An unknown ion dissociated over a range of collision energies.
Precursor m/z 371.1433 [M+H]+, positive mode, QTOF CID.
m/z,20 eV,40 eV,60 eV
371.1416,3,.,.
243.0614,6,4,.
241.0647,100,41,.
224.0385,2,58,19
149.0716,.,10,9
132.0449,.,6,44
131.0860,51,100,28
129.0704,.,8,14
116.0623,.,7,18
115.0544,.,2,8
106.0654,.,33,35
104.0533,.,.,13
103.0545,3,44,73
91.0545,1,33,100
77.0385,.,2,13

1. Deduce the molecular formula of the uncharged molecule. C20H22N2O3S
2. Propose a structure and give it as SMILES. O=C(NC1(c2ccccc2)CCC1)c1ccc(N2CCCS2(=O)=O)cc1
